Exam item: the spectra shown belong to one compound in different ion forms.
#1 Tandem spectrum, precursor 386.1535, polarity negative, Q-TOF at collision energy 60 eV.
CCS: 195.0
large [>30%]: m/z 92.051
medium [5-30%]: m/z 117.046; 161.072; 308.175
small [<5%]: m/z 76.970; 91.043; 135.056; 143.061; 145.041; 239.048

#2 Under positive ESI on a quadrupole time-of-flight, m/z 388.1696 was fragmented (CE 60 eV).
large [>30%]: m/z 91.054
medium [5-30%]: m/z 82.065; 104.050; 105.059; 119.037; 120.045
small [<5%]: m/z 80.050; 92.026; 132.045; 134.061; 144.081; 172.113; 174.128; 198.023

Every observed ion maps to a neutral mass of 387.1608 from 386.1535 as [M-H]-, 387.1623 from 388.1696 as [M+H]+.
Q: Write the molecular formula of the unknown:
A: C20H25N3O3S
Q: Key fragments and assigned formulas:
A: from the [M+H]+ precursor, 120.045 C7H6NO+, 119.037 C7H5NO+, 104.050 C7H6N+, 91.054 C7H7+, 82.065 C5H8N+
Q: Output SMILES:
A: CS(=O)(=O)Nc1ccccc1C(=O)NC1CCN(Cc2ccccc2)CC1
